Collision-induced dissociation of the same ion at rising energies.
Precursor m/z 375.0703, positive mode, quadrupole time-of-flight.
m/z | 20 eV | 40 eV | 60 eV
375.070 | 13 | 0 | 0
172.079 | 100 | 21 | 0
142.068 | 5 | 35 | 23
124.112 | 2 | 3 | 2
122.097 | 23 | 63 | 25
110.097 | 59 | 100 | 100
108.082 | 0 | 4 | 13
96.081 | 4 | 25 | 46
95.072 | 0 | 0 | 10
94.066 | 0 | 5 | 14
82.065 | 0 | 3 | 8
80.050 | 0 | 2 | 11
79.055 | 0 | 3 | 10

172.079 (C8H14NOS+) is most intense at low collision energy but is overtaken by 110.097 (C7H12N+) at high collision energy.
State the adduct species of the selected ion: [M+H]+
Deduce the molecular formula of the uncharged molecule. C16H20Cl2N2O2S
What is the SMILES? O=C(Cc1c(Cl)cccc1Cl)N=S1(=O)CCCC2(CCCN2)C1
